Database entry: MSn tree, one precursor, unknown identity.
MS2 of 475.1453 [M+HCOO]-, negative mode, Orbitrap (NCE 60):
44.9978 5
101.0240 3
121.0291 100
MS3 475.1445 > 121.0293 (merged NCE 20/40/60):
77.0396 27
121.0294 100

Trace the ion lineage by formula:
C20H27O13- -(C13H22O11)-> C7H5O2-
What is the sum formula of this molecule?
C19H26O11
Which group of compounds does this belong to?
Organic oxygen compounds > Organooxygen compounds > Carbohydrates and carbohydrate conjugates
Structure, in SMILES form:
O(CC1OC(OC2COC(CO)C(O)C2O)C(O)C(O)C1O)C(=O)c1ccccc1
